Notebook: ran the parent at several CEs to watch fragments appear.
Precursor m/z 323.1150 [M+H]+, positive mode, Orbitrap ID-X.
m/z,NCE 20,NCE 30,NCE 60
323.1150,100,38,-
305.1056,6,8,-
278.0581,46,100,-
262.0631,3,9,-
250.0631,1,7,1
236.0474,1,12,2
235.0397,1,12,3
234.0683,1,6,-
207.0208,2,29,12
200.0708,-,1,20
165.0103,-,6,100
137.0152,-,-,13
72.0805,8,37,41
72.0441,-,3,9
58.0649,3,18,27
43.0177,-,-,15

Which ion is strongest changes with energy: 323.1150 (C16H20ClN2O3+) at the low end, 165.0103 (C9H6ClO+) at the high end.
FRAGMENTS: 278.0581 C14H13ClNO3+; 236.0474 C12H11ClNO2+; 207.0208 C11H8ClO2+; 200.0708 C12H10NO2+; 165.0103 C9H6ClO+; 137.0152 C8H6Cl+; 72.0805 C4H10N+; 58.0649 C3H8N+
FORMULA: C16H19ClN2O3
SMILES: c1(C2C(C(C)=O)=C(O)C(=O)N2CCN(C)C)ccc(Cl)cc1
NAME: 4-Acetyl-5-(4-chloro-phenyl)-1-(2-dimethylamino-ethyl)-3-hydroxy-1,5-dihydro-pyrrol-2-one
